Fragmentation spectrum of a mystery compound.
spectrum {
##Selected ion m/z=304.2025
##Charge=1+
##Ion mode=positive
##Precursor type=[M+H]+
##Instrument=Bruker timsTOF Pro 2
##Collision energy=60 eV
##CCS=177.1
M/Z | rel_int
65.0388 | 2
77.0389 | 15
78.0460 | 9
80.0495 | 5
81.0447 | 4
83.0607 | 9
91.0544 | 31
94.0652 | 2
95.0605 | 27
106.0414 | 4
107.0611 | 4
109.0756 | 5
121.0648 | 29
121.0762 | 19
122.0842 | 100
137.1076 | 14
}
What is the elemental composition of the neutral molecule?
C17H25N3O2
SMILES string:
COc1ccc(OC)c(CNCc2c[nH]nc2C(C)(C)C)c1
